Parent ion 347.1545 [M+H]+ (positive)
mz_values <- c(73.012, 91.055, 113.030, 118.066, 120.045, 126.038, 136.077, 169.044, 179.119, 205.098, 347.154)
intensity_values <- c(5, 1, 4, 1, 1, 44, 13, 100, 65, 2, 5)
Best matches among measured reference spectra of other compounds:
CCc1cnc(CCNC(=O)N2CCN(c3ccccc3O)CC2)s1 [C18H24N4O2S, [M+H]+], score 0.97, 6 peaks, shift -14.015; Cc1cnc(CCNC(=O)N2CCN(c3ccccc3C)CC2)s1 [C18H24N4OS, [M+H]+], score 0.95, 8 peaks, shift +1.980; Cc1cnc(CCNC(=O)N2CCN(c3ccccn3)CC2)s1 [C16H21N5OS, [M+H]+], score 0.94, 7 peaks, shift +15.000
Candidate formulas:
C11H21F3N4O5 (+2.4 ppm), C17H22N4O2S (+2.5 ppm), C18H23N2O3P (+7.5 ppm), C11H27N2O8P (-9.5 ppm); 69 CHNOPSFCl formulas within 10 ppm
From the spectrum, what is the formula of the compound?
C17H22N4O2S
What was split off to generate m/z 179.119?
C7H8N2OS
Best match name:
4-(2-hydroxyphenyl)-N-[2-(5-methyl-1,3-thiazol-2-yl)ethyl]piperazine-1-carboxamide
SMILES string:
Cc1cnc(CCNC(=O)N2CCN(c3ccccc3O)CC2)s1
MS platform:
Bruker timsTOF Pro 2
Which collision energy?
stepped 20/40/60 eV
Collision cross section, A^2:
189.5
